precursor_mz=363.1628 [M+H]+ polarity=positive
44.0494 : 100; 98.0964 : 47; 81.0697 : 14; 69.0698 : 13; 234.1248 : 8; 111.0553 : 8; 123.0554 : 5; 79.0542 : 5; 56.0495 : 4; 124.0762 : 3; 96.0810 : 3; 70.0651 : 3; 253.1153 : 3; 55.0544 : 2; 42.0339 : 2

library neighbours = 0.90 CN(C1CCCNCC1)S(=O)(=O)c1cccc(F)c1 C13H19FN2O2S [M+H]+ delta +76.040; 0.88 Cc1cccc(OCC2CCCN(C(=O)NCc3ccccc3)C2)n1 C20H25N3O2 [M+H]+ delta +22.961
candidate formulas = C18H20F2N4O2 (+0.3 ppm), C14H27N4O3PS (+3.8 ppm), C14H29Cl2FN2O3 (+4.4 ppm); 40 CHNOPSFCl formulas within 5 ppm
formula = C18H20F2N4O2
smiles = Cc1cnc(OCC2CCCN(C(=O)Nc3c(F)cccc3F)C2)nc1
instrument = Orbitrap ID-X
collision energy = NCE 60%
